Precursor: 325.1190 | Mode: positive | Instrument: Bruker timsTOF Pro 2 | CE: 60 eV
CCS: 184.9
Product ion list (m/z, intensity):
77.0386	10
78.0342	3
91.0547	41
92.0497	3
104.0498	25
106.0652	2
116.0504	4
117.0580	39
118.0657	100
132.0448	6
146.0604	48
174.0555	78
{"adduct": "[M+H]+", "formula": "C18H16N2O4", "smiles": "COC(=O)c1cccc(NC(=O)c2ccc3c(c2)CCC(=O)N3)c1"}
